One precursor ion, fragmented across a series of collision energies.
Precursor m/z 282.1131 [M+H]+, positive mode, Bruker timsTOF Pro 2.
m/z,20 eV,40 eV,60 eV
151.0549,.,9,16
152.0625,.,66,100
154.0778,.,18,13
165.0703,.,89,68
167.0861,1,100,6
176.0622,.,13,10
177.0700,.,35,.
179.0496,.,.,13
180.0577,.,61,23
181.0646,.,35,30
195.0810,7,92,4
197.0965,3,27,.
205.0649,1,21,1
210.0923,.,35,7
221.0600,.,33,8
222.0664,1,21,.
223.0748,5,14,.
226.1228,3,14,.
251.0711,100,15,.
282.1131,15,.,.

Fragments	251.0711 C16H11O3+; 223.0748 C15H11O2+; 222.0664 C15H10O2+; 221.0600 C15H9O2+; 210.0923 C14H12NO+; 205.0649 C15H9O+; 197.0965 C14H13O+; 195.0810 C14H11O+
Formula	C17H15NO3
Name	7-(2-methoxyphenyl)-N-methyl-1-benzofuran-2-carboxamide
Smiles	CNC(=O)c1cc2cccc(-c3ccccc3OC)c2o1
